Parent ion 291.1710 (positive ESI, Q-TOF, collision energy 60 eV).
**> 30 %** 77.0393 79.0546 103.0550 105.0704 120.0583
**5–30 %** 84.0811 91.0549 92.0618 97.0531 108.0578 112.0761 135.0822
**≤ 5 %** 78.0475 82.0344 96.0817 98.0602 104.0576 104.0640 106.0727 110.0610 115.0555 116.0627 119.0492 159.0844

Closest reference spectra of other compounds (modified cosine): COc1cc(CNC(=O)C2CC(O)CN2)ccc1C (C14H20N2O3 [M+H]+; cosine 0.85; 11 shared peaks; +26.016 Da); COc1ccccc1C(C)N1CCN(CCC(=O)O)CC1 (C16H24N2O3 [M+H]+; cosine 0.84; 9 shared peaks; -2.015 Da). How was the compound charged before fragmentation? [M+H]+. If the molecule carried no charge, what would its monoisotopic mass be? 290.1630. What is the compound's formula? C16H22N2O3. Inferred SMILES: COc1cccc(C(C)C(=O)N(C)C2CC(C(N)=O)C2)c1. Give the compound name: (1s,3s)-3-[2-(3-methoxyphenyl)-N-methylpropanamido]cyclobutane-1-carboxamide.
